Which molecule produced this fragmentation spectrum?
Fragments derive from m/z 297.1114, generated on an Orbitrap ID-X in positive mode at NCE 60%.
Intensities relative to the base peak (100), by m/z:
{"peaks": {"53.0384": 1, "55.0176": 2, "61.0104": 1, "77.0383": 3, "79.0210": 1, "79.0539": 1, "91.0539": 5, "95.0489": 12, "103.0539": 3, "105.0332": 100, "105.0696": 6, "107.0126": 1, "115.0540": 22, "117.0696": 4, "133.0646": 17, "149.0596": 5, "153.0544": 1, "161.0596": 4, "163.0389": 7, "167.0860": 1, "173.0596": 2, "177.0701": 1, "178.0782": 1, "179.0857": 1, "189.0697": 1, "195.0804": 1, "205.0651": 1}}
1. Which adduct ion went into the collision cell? [M+H]+
2. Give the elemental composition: C18H16O4
3. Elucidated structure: O=C(CCC(=O)c1ccc2c(c1)OCCO2)c1ccccc1
4. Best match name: Dalosirvat
